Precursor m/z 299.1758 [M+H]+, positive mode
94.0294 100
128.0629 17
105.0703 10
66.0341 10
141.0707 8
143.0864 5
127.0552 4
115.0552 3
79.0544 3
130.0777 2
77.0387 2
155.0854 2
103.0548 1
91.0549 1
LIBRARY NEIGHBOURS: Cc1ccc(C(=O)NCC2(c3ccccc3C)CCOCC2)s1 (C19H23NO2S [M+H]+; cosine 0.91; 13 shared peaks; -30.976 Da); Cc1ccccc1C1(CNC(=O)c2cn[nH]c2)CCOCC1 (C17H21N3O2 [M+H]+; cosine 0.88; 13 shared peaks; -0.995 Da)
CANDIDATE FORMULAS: C18H22N2O2 (+1.3 ppm), C8H20F2N8O2 (+2.7 ppm), C13H28FO4P (-8.1 ppm); 25 CHNOPSFCl formulas within 10 ppm
FORMULA: C18H22N2O2
FRAGMENTS: 141.0707 C11H9+, 128.0629 C10H8+, 105.0703 C8H9+, 94.0294 C5H4NO+, 66.0341 C4H4N+
SMILES: Cc1ccc(C2OCCCC2CNC(=O)c2ccc[nH]2)cc1
INSTRUMENT: Bruker timsTOF Pro 2
COLLISION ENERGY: 60 eV
CCS: 175.2
